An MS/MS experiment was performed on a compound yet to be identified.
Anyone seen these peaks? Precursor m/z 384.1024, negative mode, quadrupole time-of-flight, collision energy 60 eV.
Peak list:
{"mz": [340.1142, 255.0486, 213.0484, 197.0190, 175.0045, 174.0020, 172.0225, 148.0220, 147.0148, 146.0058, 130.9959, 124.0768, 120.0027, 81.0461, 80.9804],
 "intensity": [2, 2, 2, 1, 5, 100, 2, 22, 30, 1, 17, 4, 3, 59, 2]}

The [M-H]- assignment implies a neutral mass of 384.1024 + 1.0073 = 385.1097 Da.
Mass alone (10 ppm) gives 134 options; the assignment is C19H19N3O4S, error +0.1 ppm, RDBE 12.
Interpretation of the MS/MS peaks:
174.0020 C9H4NOS-, loss of C10H14N2O3
148.0220 C8H6NS-, loss of C11H12N2O4
147.0148 C8H5NS-, loss of C11H13N2O4
130.9959 C8H3S-, loss of C11H15N3O4
81.0461 C4H5N2-, loss of C15H13NO4S
Putative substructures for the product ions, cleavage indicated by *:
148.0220 *Nc1ccc2sc(*)cc2c1
147.0148 *Nc1ccc2sc(*)cc2c1
130.9959 *c1ccc2sc(*)cc2c1
81.0461 *c1cc(C)nn1*
Final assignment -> 5-[3-methyl-1-(oxan-4-yl)-1H-pyrazole-5-amido]-1-benzothiophene-2-carboxylic acid, C19H19N3O4S, Cc1cc(C(=O)Nc2ccc3sc(C(=O)O)cc3c2)n(C2CCOCC2)n1
